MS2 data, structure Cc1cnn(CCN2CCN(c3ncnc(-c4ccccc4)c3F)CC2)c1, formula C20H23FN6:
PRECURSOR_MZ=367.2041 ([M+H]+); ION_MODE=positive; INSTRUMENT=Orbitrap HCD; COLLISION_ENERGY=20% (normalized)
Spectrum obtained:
174.1274|51
216.0931|82 (C12H11FN3+)
242.1087|41 (C14H13FN3+)
285.1508|347 (C16H18FN4+)
367.2030|1000 (C20H24FN6+)
